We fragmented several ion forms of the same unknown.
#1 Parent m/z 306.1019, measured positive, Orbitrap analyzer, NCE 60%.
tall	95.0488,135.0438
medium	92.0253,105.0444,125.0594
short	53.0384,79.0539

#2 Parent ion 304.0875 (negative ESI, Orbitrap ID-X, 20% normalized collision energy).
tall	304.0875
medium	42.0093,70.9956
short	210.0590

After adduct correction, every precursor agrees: 305.0946 from 306.1019 as [M+H]+, 305.0948 from 304.0875 as [M-H]-.
{"formula": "C13H15N5O2S", "fragments": "from the [M-H]- precursor, 210.0590 C10H12NO2S-, 70.9956 C3H3S-", "smiles": "COc1ccc(C(=O)N2CCSCC2c2nn[nH]n2)cc1"}
